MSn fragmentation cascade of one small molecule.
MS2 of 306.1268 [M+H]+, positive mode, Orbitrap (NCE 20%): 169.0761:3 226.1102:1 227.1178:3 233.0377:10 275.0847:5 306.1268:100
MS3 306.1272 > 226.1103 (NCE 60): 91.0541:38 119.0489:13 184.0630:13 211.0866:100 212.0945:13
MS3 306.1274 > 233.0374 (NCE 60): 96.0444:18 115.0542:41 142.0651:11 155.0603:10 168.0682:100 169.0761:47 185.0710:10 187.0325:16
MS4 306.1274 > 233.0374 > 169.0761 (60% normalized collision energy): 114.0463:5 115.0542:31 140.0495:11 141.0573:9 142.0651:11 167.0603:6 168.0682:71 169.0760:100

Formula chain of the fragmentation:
C15H20N3O2S+ -(C4H11N)-> C11H9N2O2S+ -(O2S)-> C11H9N2+
- So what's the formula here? C15H19N3O2S
- Class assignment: Pyridinesulfonamides
- Structure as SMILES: CNS(=O)(=O)c1cccnc1Nc1cccc(C(C)C)c1
